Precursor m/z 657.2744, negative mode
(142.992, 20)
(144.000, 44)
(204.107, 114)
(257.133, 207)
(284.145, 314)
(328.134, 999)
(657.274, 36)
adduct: [2M-H]-
formula: C14H23N3O4S
fragments: 204.107 C9H18NO2S-
smiles: CC1(C)CCC(C)(C)N(S(=O)(=O)c2cnn(CC(=O)O)c2)C1
name: 2-{4-[(2,2,5,5-tetramethylpiperidin-1-yl)sulfonyl]-1H-pyrazol-1-yl}acetic acid
instrument: Bruker timsTOF Pro 2
collision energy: stepped 20/40/60 eV
ccs: 245.7
